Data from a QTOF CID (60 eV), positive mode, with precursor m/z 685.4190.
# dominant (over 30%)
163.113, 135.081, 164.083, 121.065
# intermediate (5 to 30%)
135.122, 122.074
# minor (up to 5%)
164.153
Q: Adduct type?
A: [2M+H]+
Q: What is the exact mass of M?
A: 342.2056
Q: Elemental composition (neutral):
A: C19H26N4O2
Q: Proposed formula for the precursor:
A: C38H53N8O4+
Q: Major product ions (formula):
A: 164.083 C8H10N3O+, 163.113 C11H15O+, 135.081 C9H11O+
Q: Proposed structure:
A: CCCOc1cc(C)ccc1CNC(=O)NC1CCc2[nH]ncc2C1
